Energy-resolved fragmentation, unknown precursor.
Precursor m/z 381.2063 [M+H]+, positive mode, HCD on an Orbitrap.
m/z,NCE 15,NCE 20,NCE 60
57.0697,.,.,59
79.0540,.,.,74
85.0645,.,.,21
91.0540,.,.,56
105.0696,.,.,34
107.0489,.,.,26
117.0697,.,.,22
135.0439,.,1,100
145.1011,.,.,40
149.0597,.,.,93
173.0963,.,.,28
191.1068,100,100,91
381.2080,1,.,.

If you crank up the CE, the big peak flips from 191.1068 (C12H15O2+) to 135.0439 (C8H7O2+).
Candidate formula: C24H28O4
Chemotaxonomic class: Organoheterocyclic compounds > Dihydrofurans > Furanones
Please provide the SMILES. CCCC=C1OC(=O)C2=C1CCC1C3C=C4C(=O)OC(=CCCC)C4(CC3)C21
Annotated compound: Levistilide A
Reported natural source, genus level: Ligusticum
